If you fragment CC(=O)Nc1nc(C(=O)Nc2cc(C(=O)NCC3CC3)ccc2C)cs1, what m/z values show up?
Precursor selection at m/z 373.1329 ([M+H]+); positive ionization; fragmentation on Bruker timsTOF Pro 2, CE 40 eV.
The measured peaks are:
126.996 (100, C4H3N2OS+), 169.007 (89, C6H5N2O2S+), 173.072 (19, C10H9N2O+), 205.044 (25), 232.054 (16, C11H10N3OS+), 260.050 (18, C12H10N3O2S+), 284.049 (13, C14H10N3O2S+), 302.060 (35, C14H12N3O3S+)
Ion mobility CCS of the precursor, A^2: 198.8
